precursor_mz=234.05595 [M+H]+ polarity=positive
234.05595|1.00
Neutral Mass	233.0488
Formula	C12H8FNO3
Rdbe	9
Smiles	O(c1cc(C(=O)O)ccn1)c1ccccc1F
Instrument	Orbitrap ID-X
Collision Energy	20% (normalized)
